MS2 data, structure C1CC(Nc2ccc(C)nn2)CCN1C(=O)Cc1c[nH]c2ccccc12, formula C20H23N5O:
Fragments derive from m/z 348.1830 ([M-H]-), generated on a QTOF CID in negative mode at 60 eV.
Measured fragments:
93.044:2.6
108.057:100.0
128.051:12.7
132.055:4.4
134.073:52.6
157.053:2.9
191.135:2.1
Ion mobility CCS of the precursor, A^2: 183.4
